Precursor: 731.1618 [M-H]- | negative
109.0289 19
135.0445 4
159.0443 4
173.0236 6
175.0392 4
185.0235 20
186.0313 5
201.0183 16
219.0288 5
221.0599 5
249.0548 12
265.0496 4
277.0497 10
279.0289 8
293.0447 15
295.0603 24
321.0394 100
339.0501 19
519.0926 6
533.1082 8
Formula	C37H32O16
Precursor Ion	C37H31O16-
Class	2-arylbenzofuran flavonoids
Smiles	COC(=O)C(Cc1ccc(O)c(O)c1)OC(=O)C=Cc1ccc(O)c2c1C(C(=O)OC(Cc1ccc(O)c(O)c1)C(=O)O)C(c1ccc(O)c(O)c1)O2
Name	9'-Methyl lithospermate B
Instrument	Orbitrap ID-X
Collision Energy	NCE 20/30/60 merged
